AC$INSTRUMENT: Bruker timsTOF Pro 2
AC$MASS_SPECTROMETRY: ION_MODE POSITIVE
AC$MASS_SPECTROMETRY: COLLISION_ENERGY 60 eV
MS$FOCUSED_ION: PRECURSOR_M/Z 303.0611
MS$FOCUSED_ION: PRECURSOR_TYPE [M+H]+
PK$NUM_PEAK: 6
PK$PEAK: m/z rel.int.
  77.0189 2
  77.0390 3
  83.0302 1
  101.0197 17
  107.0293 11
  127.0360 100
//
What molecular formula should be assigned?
C12H12F2N2O3S
What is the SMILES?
CN(Cc1ccc(F)cc1F)S(=O)(=O)Cc1ccon1
